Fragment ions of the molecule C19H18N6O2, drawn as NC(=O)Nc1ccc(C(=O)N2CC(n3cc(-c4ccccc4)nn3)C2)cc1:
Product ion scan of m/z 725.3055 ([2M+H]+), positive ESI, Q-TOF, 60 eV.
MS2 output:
120.046:170[C7H6NO+] 146.024:73[C8H4NO2+] 163.051:999[C8H7N2O2+]
Ion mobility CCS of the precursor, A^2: 259.9
